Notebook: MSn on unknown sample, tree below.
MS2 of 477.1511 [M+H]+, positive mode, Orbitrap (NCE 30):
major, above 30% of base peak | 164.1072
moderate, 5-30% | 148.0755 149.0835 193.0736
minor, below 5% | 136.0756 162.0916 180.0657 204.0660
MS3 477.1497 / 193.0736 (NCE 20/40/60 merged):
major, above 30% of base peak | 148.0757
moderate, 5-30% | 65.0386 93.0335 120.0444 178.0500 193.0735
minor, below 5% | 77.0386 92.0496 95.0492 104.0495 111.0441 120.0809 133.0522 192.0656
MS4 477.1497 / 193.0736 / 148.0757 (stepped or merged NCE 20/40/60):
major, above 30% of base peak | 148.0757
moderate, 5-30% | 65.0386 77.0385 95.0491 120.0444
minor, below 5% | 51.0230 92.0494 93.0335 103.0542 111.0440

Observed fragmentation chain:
C22H25N2O10+, minus C12H14NO7 gives C10H11NO3+, minus CHO2 gives C9H10NO+
FORMULA	C22H24N2O10
CLASS	Organic acids and derivatives > Carboxylic acids and derivatives > Tetracarboxylic acids and derivatives
NAME	BAPTA
SMILES	O=C(O)CN(CC(=O)O)c1ccccc1OCCOc1ccccc1N(CC(=O)O)CC(=O)O
